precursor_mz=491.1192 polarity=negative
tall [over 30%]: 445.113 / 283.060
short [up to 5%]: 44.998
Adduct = [M+HCOO]-
Candidate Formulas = C23H21ClF2N2O3 (+0.3 ppm), C14H23F5O10 (-0.3 ppm), C22H22O10 (-0.7 ppm), C9H20F6N10S2 (-1.8 ppm), C17H16F2N10OS (+2.8 ppm); 154 CHNOPSFCl formulas within 5 ppm
Formula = C22H22O10
Fragments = 445.113 C22H21O10-; 283.060 C16H11O5-
Neutral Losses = CH2O2 (formic acid from the adduct) to 445.113
Class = Phenylpropanoids and polyketides > Flavonoids
Smiles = COc1c(OC2OC(CO)C(O)C(O)C2O)cc2oc(-c3ccccc3)cc(=O)c2c1O
Name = Oroxylin 7-O-glucoside
Instrument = Orbitrap ID-X
Collision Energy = 15% (normalized)
